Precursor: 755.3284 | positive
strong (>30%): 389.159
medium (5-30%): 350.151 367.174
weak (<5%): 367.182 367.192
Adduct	[2M+Na]+
Formula	C20H22N4O3
Precursor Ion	C40H44N8NaO6+
Fragments	389.159 C20H22N4NaO3+
Rdbe	12
Instrument	Bruker timsTOF Pro 2
Collision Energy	40 eV
Ccs	258.0
